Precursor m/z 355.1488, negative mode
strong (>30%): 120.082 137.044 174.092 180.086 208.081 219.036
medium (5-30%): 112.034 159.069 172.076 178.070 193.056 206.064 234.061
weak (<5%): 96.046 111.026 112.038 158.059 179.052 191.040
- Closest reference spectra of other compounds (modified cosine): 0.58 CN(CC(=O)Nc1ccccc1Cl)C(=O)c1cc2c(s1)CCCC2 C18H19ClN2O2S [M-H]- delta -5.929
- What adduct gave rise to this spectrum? [M-H]-
- Calc. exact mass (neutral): 356.1558
- What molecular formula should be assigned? C20H24N2O2S
- Interpreted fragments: 234.061 C12H12NO2S-, 219.036 C11H9NO2S-, 208.081 C11H14NOS-, 180.086 C10H14NS-, 178.070 C10H12NS-, 174.092 C11H12NO-, 137.044 C8H9S-, 120.082 C8H10N-
- Inferred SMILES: Cc1ccc(C)c(NC(=O)CN(C)C(=O)c2csc3c2CCCC3)c1
- Instrument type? Bruker timsTOF Pro 2
- Energy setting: 40 eV
- Collision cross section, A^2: 191.5
